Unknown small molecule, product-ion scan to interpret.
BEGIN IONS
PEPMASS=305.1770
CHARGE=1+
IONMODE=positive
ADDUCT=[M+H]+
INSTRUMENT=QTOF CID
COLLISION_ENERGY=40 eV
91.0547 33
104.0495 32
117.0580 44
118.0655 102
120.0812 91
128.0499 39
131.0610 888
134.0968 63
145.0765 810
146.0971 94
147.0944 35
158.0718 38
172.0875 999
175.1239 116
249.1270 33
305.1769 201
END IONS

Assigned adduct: [M+H]+. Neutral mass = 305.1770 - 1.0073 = 304.1697 Da.
19 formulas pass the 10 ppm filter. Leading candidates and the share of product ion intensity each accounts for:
C16H21FN4O -0.7 ppm, 98%
C18H25ClN2 -3.0 ppm, 69%
C19H20N4 +3.0 ppm, 99%
C9H18F2N10 +4.4 ppm, 47%
C16H24N4S -8.0 ppm, 98%
C19H20N4 accounts for the largest share of fragment intensity and is selected (+3.0 ppm, RDBE 12).
Main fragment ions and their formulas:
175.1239 C11H15N2+, loss of C8H6N2
172.0875 C10H10N3+, loss of C9H11N
146.0971 C10H12N+, loss of C9H9N3
145.0765 C9H9N2+, loss of C10H12N2
131.0610 C8H7N2+, loss of C11H14N2
120.0812 C8H10N+, loss of C11H11N3
118.0655 C8H8N+, loss of C11H13N3
Final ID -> Cc1ccccc1N1CCN(c2ncnc3ccccc23)CC1 | C19H20N4
